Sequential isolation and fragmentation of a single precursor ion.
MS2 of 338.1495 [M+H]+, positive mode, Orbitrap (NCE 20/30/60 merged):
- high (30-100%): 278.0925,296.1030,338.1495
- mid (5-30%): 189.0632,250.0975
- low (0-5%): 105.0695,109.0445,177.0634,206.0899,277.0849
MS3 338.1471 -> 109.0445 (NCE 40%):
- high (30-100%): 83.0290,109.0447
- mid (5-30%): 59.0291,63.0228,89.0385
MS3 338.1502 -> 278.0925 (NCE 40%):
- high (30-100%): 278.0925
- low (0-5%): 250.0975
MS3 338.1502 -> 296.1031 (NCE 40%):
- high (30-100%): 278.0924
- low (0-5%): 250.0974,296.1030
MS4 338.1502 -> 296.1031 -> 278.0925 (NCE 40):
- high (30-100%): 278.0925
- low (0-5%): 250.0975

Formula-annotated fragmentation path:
C19H20N3O3+ -(C3H8O)-> C16H12N3O2+
C19H20N3O3+ -(C3H6)-> C16H14N3O3+ -(H2O)-> C16H12N3O2+
- Anyone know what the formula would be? C19H19N3O3
- Structure, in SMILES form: Cc1ccc2c(Nc3ccc(O)cc3)c(C(=O)OC(C)C)cnc2n1
- Identify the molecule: PROPAN-2-YL 4-[(4-HYDROXYPHENYL)AMINO]-7-METHYL-1,8-NAPHTHYRIDINE-3-CARBOXYLATE
